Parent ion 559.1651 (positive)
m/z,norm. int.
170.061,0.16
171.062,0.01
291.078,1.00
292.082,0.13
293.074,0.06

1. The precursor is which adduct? [2M+Na]+
2. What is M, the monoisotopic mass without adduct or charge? 268.0882
3. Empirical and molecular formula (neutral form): C12H16N2O3S
4. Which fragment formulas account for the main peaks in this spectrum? 170.061 C6H13NNaOS+
5. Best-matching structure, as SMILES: CC1CN(C(=O)c2ncccc2O)CCS(=O)C1
6. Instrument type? Bruker timsTOF Pro 2
7. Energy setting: stepped 20/40/60 eV
8. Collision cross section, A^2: 214.9
